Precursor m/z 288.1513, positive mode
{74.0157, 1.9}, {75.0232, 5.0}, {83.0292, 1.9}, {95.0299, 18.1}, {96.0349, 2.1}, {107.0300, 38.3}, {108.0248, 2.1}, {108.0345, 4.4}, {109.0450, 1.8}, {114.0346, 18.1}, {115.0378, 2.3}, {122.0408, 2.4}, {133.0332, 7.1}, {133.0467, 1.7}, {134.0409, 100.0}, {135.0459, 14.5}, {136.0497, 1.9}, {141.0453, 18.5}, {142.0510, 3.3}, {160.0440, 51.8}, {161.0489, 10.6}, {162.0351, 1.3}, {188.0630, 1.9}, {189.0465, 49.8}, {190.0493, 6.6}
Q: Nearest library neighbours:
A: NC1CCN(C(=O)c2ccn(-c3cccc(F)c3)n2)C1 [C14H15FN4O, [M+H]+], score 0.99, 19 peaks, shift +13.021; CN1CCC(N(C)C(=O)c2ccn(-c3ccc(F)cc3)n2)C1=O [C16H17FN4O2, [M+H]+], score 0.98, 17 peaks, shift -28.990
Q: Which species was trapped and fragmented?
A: [M+H]+
Q: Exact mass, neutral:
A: 287.1434
Q: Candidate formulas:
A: C13H19F2N3O2 (-1.8 ppm), C16H18FN3O (+2.2 ppm), C14H23FNO2P (-3.6 ppm), C12H24ClF2NO2 (-8.1 ppm); 17 CHNOPSFCl formulas within 10 ppm
Q: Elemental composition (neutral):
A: C16H18FN3O
Q: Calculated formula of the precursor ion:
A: C16H19FN3O+
Q: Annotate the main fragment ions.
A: 189.0465 C10H6FN2O+, 160.0440 C9H5FN2+, 141.0453 C9H5N2+, 95.0299 C6H4F+, 75.0232 C6H3+
Q: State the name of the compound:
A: N-cyclobutyl-N-ethyl-1-(3-fluorophenyl)-1H-pyrazole-3-carboxamide
Q: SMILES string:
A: CCN(C(=O)c1ccn(-c2cccc(F)c2)n1)C1CCC1
Q: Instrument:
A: Bruker timsTOF Pro 2
Q: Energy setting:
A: 60 eV
Q: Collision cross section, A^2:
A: 167.4
